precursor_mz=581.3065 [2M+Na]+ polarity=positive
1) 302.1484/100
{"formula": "C14H21N3O3", "fragments": "302.1484 C14H21N3NaO3+", "instrument": "Bruker timsTOF Pro 2", "collision_energy": "40 eV", "ccs": "252.7"}
